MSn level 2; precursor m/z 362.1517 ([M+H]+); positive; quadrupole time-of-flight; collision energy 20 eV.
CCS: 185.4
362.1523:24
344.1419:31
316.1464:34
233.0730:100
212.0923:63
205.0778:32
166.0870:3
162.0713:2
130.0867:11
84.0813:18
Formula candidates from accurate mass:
C12H24N7O2PS (-1.5 ppm), C18H20FN3O4 (+1.8 ppm), C10H25ClFN7O2S (-5.2 ppm); 79 CHNOPSFCl formulas within 10 ppm
What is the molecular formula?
C18H20FN3O4
Which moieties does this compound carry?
carboxylic acid; amide; benzene ring; piperidine; aryl fluoride
Give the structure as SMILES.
Cc1ccc(-c2noc(CCC(=O)N3CCCCC3C(=O)O)n2)cc1F
